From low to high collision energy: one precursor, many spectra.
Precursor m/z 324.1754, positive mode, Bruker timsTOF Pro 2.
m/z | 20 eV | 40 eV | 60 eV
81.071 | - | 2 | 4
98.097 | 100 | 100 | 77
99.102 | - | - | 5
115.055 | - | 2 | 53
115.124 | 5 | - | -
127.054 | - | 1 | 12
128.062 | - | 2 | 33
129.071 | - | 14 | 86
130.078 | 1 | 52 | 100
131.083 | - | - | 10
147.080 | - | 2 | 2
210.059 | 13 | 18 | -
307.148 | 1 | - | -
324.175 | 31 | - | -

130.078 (C10H10+) becomes the base peak at high energy, while 98.097 (C6H12N+) holds that role at low energy.
Ion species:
[M+H]+
Main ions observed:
210.059 C10H12NO2S+; 130.078 C10H10+; 129.071 C10H9+; 128.062 C10H8+; 127.054 C10H7+; 115.055 C9H7+; 98.097 C6H12N+
Empirical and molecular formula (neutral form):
C16H25N3O2S
Give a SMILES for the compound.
NS(=O)(=O)c1ccc2c(c1)C(NC1CCCCNC1)CCC2
